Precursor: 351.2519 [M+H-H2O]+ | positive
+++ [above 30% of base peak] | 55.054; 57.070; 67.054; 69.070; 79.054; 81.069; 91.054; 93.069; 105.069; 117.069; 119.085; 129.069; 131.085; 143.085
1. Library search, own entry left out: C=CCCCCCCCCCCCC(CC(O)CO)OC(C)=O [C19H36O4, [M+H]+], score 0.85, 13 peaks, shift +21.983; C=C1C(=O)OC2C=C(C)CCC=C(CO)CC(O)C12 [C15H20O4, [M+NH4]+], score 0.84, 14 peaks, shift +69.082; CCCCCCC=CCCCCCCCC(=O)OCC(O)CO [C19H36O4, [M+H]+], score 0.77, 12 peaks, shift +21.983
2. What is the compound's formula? C21H36O5
3. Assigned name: Carboprost
4. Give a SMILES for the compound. CCCCCC(C)(O)C=CC1C(O)CC(O)C1CC=CCCCC(=O)O
5. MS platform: Orbitrap ID-X
6. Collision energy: 60% (normalized)
